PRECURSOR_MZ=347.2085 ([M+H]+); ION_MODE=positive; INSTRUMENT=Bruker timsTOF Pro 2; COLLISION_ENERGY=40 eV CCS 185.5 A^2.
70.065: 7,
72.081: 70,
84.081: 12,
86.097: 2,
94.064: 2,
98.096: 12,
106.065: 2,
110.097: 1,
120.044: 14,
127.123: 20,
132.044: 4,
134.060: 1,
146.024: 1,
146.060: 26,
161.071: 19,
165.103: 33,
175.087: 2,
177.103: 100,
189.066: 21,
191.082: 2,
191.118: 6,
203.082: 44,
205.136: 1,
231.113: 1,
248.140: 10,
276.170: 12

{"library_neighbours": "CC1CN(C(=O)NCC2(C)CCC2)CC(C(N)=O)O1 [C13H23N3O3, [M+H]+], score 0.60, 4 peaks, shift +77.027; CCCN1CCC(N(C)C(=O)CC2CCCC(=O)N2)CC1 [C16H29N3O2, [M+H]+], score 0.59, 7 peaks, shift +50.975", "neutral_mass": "346.2005", "formula": "C18H26N4O3", "smiles": "CCNC(=O)c1cccc(NC(=O)CN2CCCNC(=O)C2CC)c1"}
